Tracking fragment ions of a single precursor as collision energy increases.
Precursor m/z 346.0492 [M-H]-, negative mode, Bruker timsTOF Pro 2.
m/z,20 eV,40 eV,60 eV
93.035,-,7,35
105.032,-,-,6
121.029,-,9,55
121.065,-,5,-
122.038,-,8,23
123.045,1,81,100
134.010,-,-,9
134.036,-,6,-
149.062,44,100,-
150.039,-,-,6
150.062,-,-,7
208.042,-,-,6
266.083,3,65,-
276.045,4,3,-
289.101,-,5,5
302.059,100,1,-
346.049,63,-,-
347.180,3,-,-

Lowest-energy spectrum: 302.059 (C16H13ClNO3-) on top. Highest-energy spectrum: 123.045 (C7H7O2-) on top.
Question: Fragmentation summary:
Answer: 302.059 C16H13ClNO3-, 266.083 C16H12NO3-, 149.062 C9H9O2-, 123.045 C7H7O2-, 121.029 C7H5O2-, 93.035 C6H5O-
Question: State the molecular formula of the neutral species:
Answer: C17H14ClNO5
Question: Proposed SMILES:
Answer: O=C(Cc1ccc2c(c1)OCCO2)Nc1cc(Cl)cc(C(=O)O)c1
